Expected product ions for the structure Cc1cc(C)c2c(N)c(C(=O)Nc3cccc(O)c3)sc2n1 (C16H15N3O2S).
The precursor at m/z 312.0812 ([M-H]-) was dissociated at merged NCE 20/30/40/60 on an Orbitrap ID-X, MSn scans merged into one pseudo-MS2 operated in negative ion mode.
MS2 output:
Tall: [134.025, 41.998, 177.049]
Medium: [312.080, 269.075, 70.983, 91.019]
Short: [270.071]
